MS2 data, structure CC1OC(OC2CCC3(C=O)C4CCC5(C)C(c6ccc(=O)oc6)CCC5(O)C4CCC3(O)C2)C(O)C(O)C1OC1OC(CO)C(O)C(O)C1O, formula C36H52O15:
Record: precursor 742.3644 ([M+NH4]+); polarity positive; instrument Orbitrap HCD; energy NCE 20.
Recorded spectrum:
417.2275   100, 111.0437   15
353.2110   10, 237.0754   9
129.0542   9, 273.0970   9
335.2003   8, 381.2062   8
255.0865   6, 83.0488   6
85.0279   6, 363.1958   5
371.2219   4, 145.0491   4
563.2853   3, 127.0384   3
